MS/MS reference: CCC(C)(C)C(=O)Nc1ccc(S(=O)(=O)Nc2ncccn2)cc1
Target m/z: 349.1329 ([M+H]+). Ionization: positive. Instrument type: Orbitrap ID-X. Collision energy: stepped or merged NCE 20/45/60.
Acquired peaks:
over 30%:
71.085 [C5H11+] / 349.133 [C16H21N4O3S+]
5 to 30%:
43.054 [C3H7+] / 96.055 [C4H6N3+] / 120.044 [C7H6NO+] / 190.122 [C12H16NO+] / 192.138 [C12H18NO+] / 254.085 [C12H16NO3S+]
up to 5%:
41.038 [C3H5+] / 65.038 [C5H5+] / 93.033 / 176.012
